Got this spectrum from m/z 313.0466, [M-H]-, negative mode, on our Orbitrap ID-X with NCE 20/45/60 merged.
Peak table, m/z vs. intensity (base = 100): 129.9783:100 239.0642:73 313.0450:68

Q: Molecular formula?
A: C16H14N2OS2
Q: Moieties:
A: amide, thioether, benzene ring, thiazole
Q: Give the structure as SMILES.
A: Cc1csc(SCC(=O)Nc2ccc3ccccc3c2)n1
